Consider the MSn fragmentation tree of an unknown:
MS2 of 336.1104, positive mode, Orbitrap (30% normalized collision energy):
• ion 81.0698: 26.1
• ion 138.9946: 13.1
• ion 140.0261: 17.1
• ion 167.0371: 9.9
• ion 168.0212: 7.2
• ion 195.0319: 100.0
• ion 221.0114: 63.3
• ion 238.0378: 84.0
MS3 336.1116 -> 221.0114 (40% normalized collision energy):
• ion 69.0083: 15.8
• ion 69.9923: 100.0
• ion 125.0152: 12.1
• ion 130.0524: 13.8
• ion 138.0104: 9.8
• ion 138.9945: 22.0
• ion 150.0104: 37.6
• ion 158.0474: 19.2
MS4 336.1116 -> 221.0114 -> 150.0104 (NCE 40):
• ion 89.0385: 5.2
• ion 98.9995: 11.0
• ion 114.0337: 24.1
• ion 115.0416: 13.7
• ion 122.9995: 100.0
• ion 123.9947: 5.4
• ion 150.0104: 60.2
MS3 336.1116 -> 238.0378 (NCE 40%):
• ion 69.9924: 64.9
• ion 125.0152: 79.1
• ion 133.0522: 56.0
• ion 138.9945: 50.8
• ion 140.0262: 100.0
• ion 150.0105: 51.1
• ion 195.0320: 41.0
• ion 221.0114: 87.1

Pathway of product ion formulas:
C16H19ClN3O3+ -(C6H13NO)-> C10H6ClN2O2+ -(C2HNO2)-> C8H5ClN+
C16H19ClN3O3+ -(C6H10O)-> C10H9ClN3O2+
Adduct	[M+H]+
Formula	C16H18ClN3O3
Smiles	O=C(Nc1cc(-c2cccc(Cl)c2)on1)NC1CCC(O)CC1
